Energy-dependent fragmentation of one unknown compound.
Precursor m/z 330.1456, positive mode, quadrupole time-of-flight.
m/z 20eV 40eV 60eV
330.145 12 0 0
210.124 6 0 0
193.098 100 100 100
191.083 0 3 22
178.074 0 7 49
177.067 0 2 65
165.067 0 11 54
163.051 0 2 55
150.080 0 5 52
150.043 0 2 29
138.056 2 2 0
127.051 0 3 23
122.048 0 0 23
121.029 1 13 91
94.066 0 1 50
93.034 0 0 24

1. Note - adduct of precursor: [M+H]+
2. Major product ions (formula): 193.098 C10H13N2O2+, 191.083 C10H11N2O2+, 178.074 C9H10N2O2+, 177.067 C9H9N2O2+, 165.067 C8H9N2O2+, 163.051 C8H7N2O2+, 150.080 C8H10N2O+, 150.043 C7H6N2O2+
3. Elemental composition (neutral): C17H19N3O4
4. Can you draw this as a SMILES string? C1CCCC1(NC(=O)c1ccccc1O)c1ncc(OC)c(=O)[nH]1
